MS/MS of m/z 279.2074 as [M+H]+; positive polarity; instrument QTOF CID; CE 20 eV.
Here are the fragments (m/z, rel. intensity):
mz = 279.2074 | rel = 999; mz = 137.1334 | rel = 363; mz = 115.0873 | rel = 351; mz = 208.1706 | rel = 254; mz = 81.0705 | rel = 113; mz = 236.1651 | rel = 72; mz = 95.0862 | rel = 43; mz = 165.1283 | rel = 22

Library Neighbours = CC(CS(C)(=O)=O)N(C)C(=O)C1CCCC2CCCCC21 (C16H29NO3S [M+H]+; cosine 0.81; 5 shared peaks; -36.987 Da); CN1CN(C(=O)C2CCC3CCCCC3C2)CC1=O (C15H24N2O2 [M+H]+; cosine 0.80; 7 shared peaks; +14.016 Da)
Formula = C16H26N2O2
Smiles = C12CCCCC1CCC(C(=O)N1CN(C)C(=O)C1C)C2
